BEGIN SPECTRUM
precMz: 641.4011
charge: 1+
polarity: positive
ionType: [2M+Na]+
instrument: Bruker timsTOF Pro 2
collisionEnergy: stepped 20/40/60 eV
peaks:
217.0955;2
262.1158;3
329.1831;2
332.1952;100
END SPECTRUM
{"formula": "C16H27N3O3", "smiles": "CCC(CC)c1cc(CNC(=O)N2CCOCC2CC)on1"}
